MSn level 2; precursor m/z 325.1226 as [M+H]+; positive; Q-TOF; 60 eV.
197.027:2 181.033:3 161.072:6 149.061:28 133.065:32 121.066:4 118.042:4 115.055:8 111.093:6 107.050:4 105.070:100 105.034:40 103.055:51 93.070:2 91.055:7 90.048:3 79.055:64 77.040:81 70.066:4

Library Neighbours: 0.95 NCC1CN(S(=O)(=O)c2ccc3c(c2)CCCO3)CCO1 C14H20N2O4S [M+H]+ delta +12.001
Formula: C15H20N2O4S
Fragments: 105.070 C8H9+; 79.055 C6H7+; 77.040 C6H5+
Diagnostic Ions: 91.055 = benzyl/tropylium, 77.040 = phenyl
Smiles: CC1CC(=O)NCCN1S(=O)(=O)c1ccc2c(c1)CCCO2
